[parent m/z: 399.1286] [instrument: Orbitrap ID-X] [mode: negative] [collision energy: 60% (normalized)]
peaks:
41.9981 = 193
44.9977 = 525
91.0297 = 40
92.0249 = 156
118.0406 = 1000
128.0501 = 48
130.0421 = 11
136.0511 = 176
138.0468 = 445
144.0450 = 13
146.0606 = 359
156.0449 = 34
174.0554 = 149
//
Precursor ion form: [M+HCOO]-
Enter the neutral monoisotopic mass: 354.1304
From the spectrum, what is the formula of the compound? C16H17F3N4O2
Elemental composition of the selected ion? C17H18F3N4O4-
List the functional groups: alcohol; urea; benzene ring; imidazole; trifluoromethyl
Identify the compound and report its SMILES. c1ccc2c(c1)CC(O)C2NC(=O)NCc1nccn1CC(F)(F)F
